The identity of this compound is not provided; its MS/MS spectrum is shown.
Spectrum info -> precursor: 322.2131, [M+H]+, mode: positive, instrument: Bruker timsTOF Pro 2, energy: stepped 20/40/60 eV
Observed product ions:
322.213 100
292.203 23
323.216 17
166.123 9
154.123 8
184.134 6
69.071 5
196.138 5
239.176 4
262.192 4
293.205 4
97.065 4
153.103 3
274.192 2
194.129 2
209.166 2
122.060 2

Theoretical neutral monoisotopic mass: 321.2052
Q: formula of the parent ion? C17H28N3O3+
Major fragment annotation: 292.203 C16H26N3O2+; 262.192 C15H24N3O+; 239.176 C13H23N2O2+; 184.134 C10H18NO2+; 166.123 C10H16NO+; 154.123 C9H16NO+; 97.065 C6H9O+; 69.071 C5H9+
What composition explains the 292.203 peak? C16H26N3O2+
What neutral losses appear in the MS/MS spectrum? CH2O (formaldehyde) to 292.203
State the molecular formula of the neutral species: C17H27N3O3
Rings/DBs: 6
What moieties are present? amide, tertiary amine
Proposed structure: Cc1cc(CN2CCCN(C(=O)C3(C(C)C)COC3)CC2)no1
